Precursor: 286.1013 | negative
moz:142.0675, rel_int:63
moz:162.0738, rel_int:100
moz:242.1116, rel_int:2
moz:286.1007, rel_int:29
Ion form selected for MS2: [M-H]-
Formula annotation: C12H15F2N3O3
Proposed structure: FC1(F)CCC(C(=O)Nc2ccn(CC(=O)O)n2)CC1
MS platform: Bruker timsTOF Pro 2
Collision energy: 20 eV
CCS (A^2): 168.8
